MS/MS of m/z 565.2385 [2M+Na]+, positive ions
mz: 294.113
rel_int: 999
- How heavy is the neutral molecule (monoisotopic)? 271.1242
- Best-fit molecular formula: C13H21NO3S
- What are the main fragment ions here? 294.113 C13H21NNaO3S+
- Instrument: Bruker timsTOF Pro 2
- Energy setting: 20 eV
- Collision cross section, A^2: 233.7
